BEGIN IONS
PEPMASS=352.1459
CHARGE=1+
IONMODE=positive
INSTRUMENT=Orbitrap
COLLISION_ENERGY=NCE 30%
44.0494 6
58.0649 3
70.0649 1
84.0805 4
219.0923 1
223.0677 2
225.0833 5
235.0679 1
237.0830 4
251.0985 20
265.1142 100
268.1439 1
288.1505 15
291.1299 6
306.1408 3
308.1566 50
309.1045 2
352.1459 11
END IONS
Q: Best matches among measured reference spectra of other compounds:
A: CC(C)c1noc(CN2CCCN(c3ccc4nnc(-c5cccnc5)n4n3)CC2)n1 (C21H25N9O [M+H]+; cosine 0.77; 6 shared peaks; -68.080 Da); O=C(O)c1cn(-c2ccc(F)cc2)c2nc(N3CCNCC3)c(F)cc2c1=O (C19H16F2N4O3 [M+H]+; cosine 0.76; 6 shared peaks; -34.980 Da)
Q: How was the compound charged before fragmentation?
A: [M+H]+
Q: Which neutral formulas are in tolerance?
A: C14H24Cl2FN5 (-1.9 ppm), C17H19F2N3O3 (-2.3 ppm), C11H24ClF2N3O5 (+3.9 ppm); 34 CHNOPSFCl formulas within 5 ppm
Q: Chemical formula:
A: C17H19F2N3O3
Q: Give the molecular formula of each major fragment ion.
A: 308.1566 C16H20F2N3O+, 291.1299 C16H17F2N2O+, 288.1505 C16H19FN3O+, 265.1142 C14H15F2N2O+, 251.0985 C13H13F2N2O+, 225.0833 C11H11F2N2O+, 84.0805 C5H10N+, 44.0494 C2H6N+
Q: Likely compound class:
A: Organoheterocyclic compounds > Quinolines and derivatives > Quinoline carboxylic acids
Q: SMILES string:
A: CCn1cc(C(=O)O)c(=O)c2cc(F)c(N3CCNC(C)C3)c(F)c21
Q: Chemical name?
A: lomefloxacin
